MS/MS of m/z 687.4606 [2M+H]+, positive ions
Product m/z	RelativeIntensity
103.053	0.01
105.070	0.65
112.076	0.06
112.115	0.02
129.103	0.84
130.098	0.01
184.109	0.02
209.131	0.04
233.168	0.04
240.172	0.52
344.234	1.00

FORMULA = C20H29N3O2
FRAGMENTS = 344.234 C20H30N3O2+; 240.172 C12H22N3O2+; 129.103 C6H13N2O+; 112.076 C6H10NO+; 105.070 C8H9+
SMILES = CC(c1ccccc1)N(CC1CCC1)C(=O)NC1CCC(=O)N(C)C1
NAME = 1-(cyclobutylmethyl)-3-(1-methyl-6-oxopiperidin-3-yl)-1-(1-phenylethyl)urea
INSTRUMENT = Bruker timsTOF Pro 2
COLLISION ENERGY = 40 eV
CCS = 268.6
